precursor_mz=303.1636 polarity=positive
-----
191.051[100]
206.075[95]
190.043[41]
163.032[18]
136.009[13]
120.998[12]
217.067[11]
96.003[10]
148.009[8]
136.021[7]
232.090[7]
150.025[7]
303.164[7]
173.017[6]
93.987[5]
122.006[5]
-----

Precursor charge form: [M+H]+. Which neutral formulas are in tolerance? C16H22N4S (-0.6 ppm), C15H24ClFN2O (+0.7 ppm), C14H24FN2O2P (+1.3 ppm); 11 CHNOPSFCl formulas within 5 ppm. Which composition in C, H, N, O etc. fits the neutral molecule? C16H22N4S. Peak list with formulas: 206.075 C10H12N3S+; 191.051 C9H9N3S+; 190.043 C9H8N3S+; 163.032 C8H7N2S+; 136.009 C6H4N2S+. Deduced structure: CCc1cc2c(N3CCN(C4CCC4)CC3)ncnc2s1. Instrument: Orbitrap ID-X, MSn scans merged into one pseudo-MS2. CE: stepped or merged NCE 20/30/40/60.
